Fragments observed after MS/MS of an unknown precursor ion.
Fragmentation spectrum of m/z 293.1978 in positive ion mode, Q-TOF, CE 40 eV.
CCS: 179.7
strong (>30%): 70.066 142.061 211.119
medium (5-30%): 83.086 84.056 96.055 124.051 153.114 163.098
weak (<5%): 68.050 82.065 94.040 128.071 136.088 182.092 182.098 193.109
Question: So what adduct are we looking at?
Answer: [M+H]+
Question: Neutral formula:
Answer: C15H24N4O2
Question: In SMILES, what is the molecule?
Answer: C1(OCC(=O)Nc2ccn(C3CCNC3)n2)CCCCC1
